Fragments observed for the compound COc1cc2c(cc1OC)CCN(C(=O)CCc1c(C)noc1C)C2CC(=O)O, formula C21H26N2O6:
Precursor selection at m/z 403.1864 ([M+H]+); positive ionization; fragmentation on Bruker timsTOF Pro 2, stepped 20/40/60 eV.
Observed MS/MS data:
110.061/0.13(C6H8NO+) 148.077/0.08(C9H10NO+) 160.087/0.14 165.092/0.08(C10H13O2+) 174.067/0.07(C11H10O2+) 177.079/0.14(C10H11NO2+) 189.091/0.10(C12H13O2+) 191.107/0.25(C12H15O2+) 192.103/1.00(C11H14NO2+) 208.134/0.31(C12H18NO2+) 217.087/0.17(C13H13O3+) 234.113/0.33(C13H16NO3+) 343.166/0.28(C19H23N2O4+) 359.197/0.26(C20H27N2O4+) 385.177/0.58(C21H25N2O5+)
Collision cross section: 195.0
